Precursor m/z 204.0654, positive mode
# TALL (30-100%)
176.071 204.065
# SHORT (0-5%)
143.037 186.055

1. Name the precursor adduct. [M+H]+
2. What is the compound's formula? C11H9NO3
3. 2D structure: COc1nc(C(=O)O)cc2ccccc12
4. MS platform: Orbitrap ID-X
5. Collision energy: NCE 20
